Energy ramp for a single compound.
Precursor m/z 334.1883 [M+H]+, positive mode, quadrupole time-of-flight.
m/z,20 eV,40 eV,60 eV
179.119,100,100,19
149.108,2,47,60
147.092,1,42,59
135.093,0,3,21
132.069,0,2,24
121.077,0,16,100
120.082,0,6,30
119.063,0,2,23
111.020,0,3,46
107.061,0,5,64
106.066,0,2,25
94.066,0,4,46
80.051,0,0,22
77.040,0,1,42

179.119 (C10H15N2O+) dominates at low energy and 121.077 (C7H9N2+) at high energy.
Fragments	179.119 C10H15N2O+; 149.108 C9H13N2+; 147.092 C9H11N2+; 135.093 C8H11N2+; 132.069 C8H8N2+; 121.077 C7H9N2+; 120.082 C8H10N+; 119.063 C7H7N2+
Formula	C16H23N5O3
Smiles	CCOc1cc(C(=O)NC2CCCc3cnn(CCOC)c32)n[nH]1
